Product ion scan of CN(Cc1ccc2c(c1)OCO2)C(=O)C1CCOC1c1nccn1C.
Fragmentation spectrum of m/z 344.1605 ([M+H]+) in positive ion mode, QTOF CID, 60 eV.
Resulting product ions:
77.040 ... 25
79.056 ... 7
105.034 ... 14
135.045 ... 100
Collision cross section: 179.1
